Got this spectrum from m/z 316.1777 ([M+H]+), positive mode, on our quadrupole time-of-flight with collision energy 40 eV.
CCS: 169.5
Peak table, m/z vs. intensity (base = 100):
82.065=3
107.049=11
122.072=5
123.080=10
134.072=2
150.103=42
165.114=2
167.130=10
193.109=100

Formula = C16H21N5O2
Smiles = c1(CNC(=O)N2CCC(c3nncn3C)CC2)cccc(O)c1
